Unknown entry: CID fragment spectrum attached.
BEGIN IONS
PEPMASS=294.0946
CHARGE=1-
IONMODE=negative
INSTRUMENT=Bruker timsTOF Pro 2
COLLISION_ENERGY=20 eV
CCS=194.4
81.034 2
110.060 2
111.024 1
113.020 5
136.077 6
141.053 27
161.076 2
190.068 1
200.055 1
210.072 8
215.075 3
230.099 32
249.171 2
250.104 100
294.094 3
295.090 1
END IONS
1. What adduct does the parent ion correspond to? [M-H]-
2. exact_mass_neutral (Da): 295.1020
3. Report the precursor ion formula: C15H14F2NO3-
4. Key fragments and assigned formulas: 250.104 C14H14F2NO-, 230.099 C14H13FNO-, 215.075 C13H10FNO-, 210.072 C14H9FN-, 141.053 C8H7F2-, 136.077 C8H10NO-, 113.020 C6H3F2-
5. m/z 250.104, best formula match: C14H14F2NO-
6. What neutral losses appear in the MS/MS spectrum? CO2 (carbon dioxide) to 250.104
7. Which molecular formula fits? C15H15F2NO3
8. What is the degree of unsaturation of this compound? 8
9. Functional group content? carboxylic acid; tertiary amine; benzene ring; furan; aryl fluoride
10. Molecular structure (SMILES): CC(c1cc(F)ccc1F)N(C)Cc1ccc(C(=O)O)o1
